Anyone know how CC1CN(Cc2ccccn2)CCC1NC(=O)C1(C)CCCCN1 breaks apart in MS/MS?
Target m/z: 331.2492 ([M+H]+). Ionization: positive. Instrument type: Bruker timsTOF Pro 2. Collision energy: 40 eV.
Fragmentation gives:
m/z = 97.0883; relInt = 2.4
m/z = 98.0965; relInt = 100.0
m/z = 121.0759; relInt = 4.0
m/z = 189.1392; relInt = 17.8
m/z = 206.1654; relInt = 8.4
m/z = 234.1594; relInt = 3.1
m/z = 331.2469; relInt = 2.1
CCS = 180.6
